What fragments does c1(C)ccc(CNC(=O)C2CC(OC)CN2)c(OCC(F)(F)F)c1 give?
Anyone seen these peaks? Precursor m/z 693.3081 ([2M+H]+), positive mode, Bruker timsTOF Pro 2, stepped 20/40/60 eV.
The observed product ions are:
# tall
203.068 347.158
# medium
220.096
# short
68.049 100.076
